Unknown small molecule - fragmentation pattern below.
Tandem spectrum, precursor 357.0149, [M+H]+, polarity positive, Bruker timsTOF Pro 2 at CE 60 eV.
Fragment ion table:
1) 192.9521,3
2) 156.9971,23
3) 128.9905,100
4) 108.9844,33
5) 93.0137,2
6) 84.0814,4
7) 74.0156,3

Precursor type [M+H]+; M(neutral) = 357.0149 - 1.0073 = 356.0076 Da.
Within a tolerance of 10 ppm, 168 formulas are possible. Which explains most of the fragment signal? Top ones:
C12H9F5N2OS2 -0.1 ppm, 100%
C11H12Cl2F2N4OS -0.2 ppm, 100%
C10H12ClF2N4O2PS +0.3 ppm, 100%
C12H10ClFN6S2 -1.3 ppm, 100%
C11H14ClFN2O4S2 +2.4 ppm, 100%
Same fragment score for C11H14ClFN2O4S2 and C12H9F5N2OS2; reported formula C11H14ClFN2O4S2 (error +2.4 ppm, RDBE 5).
Annotated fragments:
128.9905 C6H3ClF+, loss of C5H12N2O4S2
108.9844 C6H2Cl+, loss of C5H13FN2O4S2
84.0814 C5H10N+, loss of C6H5ClFNO4S2
The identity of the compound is O=S(=O)(NCCN1CCCS1(=O)=O)c1cccc(Cl)c1F, formula C11H14ClFN2O4S2.
